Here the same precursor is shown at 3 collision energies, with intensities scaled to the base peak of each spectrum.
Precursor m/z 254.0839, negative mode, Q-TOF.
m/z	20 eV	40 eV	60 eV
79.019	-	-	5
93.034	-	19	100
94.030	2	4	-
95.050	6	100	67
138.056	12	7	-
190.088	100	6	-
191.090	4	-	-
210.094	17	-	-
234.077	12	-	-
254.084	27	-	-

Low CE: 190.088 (C11H12NO2-) most intense. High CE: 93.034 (C6H5O-) most intense.
Precursor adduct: [M-H]-
Chemical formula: C12H14FNO4
Report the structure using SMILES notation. Cc1cc(C)c(C(=O)N2CCC(F)(C(=O)O)C2)o1
Give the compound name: 1-(3,5-dimethylfuran-2-carbonyl)-3-fluoropyrrolidine-3-carboxylic acid
